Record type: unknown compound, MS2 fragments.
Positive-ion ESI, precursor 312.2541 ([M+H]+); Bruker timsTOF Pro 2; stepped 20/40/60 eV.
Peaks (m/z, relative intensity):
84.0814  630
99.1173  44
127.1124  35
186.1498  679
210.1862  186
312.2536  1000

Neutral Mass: 311.2460
Precursor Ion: C18H34NO3+
Fragments: 210.1862 C13H24NO+; 186.1498 C10H20NO2+; 127.1124 C8H15O+; 99.1173 C7H15+; 84.0814 C5H10N+
Formula: C18H33NO3
Smiles: CCCC(CCC)C(=O)N1CCC(OCC2CCCO2)CC1
